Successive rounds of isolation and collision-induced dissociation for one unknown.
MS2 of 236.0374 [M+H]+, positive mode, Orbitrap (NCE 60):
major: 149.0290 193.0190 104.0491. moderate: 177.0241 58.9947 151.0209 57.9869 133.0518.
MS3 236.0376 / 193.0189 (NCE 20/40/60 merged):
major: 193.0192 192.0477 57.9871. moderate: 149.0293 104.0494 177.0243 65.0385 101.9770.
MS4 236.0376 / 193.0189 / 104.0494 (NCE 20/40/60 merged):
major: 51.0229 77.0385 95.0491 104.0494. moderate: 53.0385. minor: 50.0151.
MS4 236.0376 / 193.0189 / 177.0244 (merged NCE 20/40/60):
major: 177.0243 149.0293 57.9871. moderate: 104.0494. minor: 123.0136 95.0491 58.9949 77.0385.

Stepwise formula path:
C11H10NO3S+, minus C2H3O gives C9H7NO2S+, minus O gives C9H7NOS+
Composition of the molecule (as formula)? C11H9NO3S
Canonical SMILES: COc1ccc(-c2ncc(C(=O)O)s2)cc1
